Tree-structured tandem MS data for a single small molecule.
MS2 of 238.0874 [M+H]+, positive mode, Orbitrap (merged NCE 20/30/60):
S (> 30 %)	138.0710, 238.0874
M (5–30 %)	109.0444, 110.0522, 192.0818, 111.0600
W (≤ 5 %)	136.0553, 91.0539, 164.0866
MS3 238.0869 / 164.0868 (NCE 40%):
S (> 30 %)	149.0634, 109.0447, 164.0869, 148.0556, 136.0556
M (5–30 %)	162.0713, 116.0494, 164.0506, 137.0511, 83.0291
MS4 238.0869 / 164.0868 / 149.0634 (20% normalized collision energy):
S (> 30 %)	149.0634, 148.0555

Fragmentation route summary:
C12H13FNO3+, minus C2H2O3 gives C10H11FN+, minus CH3 gives C9H8FN+
What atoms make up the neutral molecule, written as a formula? C12H12FNO3. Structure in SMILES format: c1(F)ccc(N2CC(C(=O)O)CC2=O)cc1C.
